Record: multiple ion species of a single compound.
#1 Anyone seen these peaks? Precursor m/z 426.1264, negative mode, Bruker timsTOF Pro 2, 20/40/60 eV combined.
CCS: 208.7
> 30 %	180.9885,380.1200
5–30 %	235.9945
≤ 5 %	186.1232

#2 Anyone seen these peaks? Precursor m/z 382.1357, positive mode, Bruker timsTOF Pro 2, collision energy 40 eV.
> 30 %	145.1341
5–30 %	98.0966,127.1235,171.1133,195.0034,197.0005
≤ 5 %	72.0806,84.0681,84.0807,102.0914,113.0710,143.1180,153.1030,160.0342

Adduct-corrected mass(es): 381.1282 from 426.1264 as [M+HCOO]-; 381.1284 from 382.1357 as [M+H]+.
FORMULA	C18H24ClN3O2S
FRAGMENTS	from the [M+H]+ precursor, 195.0034 C10H8ClS+; 171.1133 C8H15N2O2+; 145.1341 C7H17N2O+; 127.1235 C7H15N2+; 98.0966 C6H12N+
SMILES	Cc1c(CNC(=O)N2CCN(CC(C)O)CC2)sc2ccc(Cl)cc12
NAME	N-[(5-chloro-3-methyl-1-benzothiophen-2-yl)methyl]-4-[(2R)-2-hydroxypropyl]piperazine-1-carboxamide
